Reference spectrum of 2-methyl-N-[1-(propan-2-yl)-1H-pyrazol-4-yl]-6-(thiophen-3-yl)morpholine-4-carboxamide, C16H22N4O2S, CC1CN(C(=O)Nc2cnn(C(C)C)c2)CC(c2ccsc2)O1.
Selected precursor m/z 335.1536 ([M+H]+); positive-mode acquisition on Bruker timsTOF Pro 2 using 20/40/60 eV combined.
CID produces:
82.0406:4[C3H4N3+] 86.0605:5[C4H8NO+] 97.0111:14[C5H5S+] 99.0265:2[C5H7S+] 110.0354:100[C4H4N3O+] 111.0292:17 124.0222:2[C6H6NS+] 134.0189:3[C8H6S+] 136.0222:3[C7H6NS+] 137.0345:5 139.0579:3[C8H11S+] 149.0421:3[C9H9S+] 152.0822:50[C7H10N3O+] 166.0689:14[C9H12NS+] 184.0794:39[C9H14NOS+] 293.1072:10[C13H17N4O2S+] 335.1541:79[C16H23N4O2S+]
Collision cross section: 185.8
